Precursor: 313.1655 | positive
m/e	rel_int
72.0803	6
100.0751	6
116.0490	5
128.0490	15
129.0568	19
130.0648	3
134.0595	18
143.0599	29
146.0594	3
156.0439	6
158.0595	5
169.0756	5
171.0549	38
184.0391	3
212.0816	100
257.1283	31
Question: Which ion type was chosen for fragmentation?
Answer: [M+H]+
Question: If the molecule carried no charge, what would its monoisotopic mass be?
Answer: 312.1586
Question: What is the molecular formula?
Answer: C17H20N4O2
Question: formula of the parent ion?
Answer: C17H21N4O2+
Question: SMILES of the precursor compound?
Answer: CCN(CC)C(=O)Cn1ccc2ccc(-c3nnc(C)o3)cc21
Question: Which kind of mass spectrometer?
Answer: Orbitrap ID-X
Question: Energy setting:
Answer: 60% (normalized)
